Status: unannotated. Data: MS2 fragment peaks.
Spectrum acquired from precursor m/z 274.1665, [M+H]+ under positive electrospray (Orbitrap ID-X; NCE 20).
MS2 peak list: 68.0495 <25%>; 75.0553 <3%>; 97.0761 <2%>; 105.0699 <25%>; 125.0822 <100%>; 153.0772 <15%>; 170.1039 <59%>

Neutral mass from [M+H]+: 274.1665 - 1.0073 = 273.1592 Da.
4 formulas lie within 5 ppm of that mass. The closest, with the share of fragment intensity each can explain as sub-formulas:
C14H19N5O +1.0 ppm, 100%
C14H27NS2 +2.7 ppm, 17%
C11H20FN5O2 -3.2 ppm, 100%
Tied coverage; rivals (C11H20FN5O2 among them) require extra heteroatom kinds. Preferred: C14H19N5O, +1.0 ppm, RDBE 8.
Reading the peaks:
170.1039 C6H12N5O+, loss of C8H8
153.0772 C6H9N4O+, loss of C8H11N
125.0822 C5H9N4+, loss of C9H11NO
105.0699 C8H9+, loss of C6H11N5O
75.0553 C2H7N2O+, loss of C12H13N3
Portions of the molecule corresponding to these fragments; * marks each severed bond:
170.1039 *N(CC(N)=O)Cc1cn(C)nn1
153.0772 *C(=O)CN(*)Cc1cn(C)nn1
125.0822 *CN(*)Cc1cn(C)nn1
105.0699 *C(C)c1ccccc1
These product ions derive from CC(c1ccccc1)N(CC(N)=O)Cc1cn(C)nn1, molecular formula C14H19N5O.
